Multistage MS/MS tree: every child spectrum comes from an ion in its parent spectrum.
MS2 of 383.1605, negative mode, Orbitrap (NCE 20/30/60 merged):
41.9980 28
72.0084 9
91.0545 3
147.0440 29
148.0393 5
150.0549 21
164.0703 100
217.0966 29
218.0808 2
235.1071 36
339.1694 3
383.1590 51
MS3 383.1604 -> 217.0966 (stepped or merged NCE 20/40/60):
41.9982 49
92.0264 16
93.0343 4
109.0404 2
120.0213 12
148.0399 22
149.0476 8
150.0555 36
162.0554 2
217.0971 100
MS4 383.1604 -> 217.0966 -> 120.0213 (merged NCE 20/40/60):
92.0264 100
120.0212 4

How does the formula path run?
C21H23N2O5- -(C9H10O3)-> C12H13N2O2- -(C5H9N2)-> C7H4O2-
Adduct	[M-H]-
Formula	C21H24N2O5
Smiles	COc1ccc(C(=O)NCCCC(=O)NC(Cc2ccccc2)C(=O)O)cc1
